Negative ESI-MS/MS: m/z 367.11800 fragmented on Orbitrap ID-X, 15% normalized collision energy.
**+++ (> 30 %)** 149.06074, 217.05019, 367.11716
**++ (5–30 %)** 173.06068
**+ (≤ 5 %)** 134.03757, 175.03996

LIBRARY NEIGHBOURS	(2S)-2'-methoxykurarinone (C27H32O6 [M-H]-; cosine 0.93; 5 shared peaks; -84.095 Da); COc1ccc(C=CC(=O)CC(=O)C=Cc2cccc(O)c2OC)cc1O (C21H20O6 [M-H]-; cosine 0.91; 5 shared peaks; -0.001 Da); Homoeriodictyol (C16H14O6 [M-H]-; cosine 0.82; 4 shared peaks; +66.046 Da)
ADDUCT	[M-H]-
FORMULA	C21H20O6
CLASS	Phenylpropanoids and polyketides > Diarylheptanoids > Linear diarylheptanoids
NP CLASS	Shikimates and Phenylpropanoids; Diarylheptanoids; Linear diarylheptanoids
SMILES	COc1cc(C=CC(=O)CC(=O)C=Cc2ccc(O)c(OC)c2)ccc1O
NAME	curcumin
MAIN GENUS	Curcuma
